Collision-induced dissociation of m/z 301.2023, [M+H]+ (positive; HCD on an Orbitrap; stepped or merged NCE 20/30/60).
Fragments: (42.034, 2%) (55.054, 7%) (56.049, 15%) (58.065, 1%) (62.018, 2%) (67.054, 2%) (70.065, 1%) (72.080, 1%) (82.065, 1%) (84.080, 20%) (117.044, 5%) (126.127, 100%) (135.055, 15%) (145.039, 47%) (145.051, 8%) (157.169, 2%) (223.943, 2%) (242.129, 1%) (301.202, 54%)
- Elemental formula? C17H24N4O
- Give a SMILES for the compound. CC(C)N1CCC(N(C)C(=O)c2cnc3[nH]ccc3c2)CC1
